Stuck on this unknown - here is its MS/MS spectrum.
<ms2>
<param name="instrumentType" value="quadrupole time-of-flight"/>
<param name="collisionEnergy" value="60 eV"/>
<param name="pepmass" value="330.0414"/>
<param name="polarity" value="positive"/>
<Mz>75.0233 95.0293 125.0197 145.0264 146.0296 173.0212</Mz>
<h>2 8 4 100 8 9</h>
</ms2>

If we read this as [M+H]+, the neutral should be 330.0414 - 1.0073 = 329.0341 Da.
Mass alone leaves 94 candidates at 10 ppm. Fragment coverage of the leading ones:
C14H8ClF4N3 -0.5 ppm, 100%
C12H4F5N5O +1.6 ppm, 100%
C14H10F3NO3S +2.4 ppm, 100%
C14H10F3NO3S and C14H8ClF4N3 explain the fragments about equally well. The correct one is C14H10F3NO3S (+2.4 ppm, RDBE 9).
Peak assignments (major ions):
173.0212 C8H4F3O+, loss of C6H7NO2S
145.0264 C7H4F3+, loss of C7H7NO3S
125.0197 C7H3F2+, loss of C7H8FNO3S
Give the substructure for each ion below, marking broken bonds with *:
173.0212 *C(=O)c1ccccc1C(F)(F)F
145.0264 *c1ccccc1C(F)(F)F
Final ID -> COC(=O)c1csc(NC(=O)c2ccccc2C(F)(F)F)c1 | C14H10F3NO3S
